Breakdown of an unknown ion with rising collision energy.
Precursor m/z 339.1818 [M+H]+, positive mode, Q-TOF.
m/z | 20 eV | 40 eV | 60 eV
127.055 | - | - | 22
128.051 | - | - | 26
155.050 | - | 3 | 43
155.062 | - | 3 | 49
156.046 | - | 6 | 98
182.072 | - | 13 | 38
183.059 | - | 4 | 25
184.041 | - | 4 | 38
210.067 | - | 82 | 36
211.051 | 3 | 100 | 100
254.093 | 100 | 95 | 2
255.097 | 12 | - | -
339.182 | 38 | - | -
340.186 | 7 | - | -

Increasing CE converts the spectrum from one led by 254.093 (C14H12N3O2+) to one led by 211.051 (C12H7N2O2+).
Question: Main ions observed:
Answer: 254.093 C14H12N3O2+, 211.051 C12H7N2O2+, 210.067 C12H8N3O+, 182.072 C11H8N3+, 155.062 C10H7N2+
Question: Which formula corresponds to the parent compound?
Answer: C19H22N4O2
Question: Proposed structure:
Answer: CCN(CCNC(=O)c1c[nH]nc1-c1cc2ccccc2o1)C1CC1
